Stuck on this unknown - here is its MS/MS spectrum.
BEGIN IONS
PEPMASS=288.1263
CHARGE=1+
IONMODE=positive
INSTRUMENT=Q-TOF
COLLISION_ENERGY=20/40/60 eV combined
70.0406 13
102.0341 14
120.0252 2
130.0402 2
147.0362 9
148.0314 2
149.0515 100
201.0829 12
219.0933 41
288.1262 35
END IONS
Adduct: [M+H]+
Formula: C14H14FN5O
Smiles: N#Cc1ccc(N2CCC(O)(Cn3ccnn3)C2)c(F)c1
Name: 3-fluoro-4-{3-hydroxy-3-[(1H-1,2,3-triazol-1-yl)methyl]pyrrolidin-1-yl}benzonitrile
